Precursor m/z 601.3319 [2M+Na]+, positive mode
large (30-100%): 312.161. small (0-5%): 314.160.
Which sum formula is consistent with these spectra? C14H27NO3S. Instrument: Bruker timsTOF Pro 2. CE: 20/40/60 eV combined. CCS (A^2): 267.6.
